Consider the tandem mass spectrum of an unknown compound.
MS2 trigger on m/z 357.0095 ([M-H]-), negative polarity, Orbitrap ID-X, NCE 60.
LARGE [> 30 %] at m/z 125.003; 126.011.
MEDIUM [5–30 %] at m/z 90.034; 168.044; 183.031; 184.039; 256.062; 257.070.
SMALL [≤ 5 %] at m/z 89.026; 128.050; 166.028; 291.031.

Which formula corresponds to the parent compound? C17H11ClN2O3S. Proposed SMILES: O=C1Nc2cccc3cc(S(=O)(=O)Nc4ccccc4Cl)cc1c23.
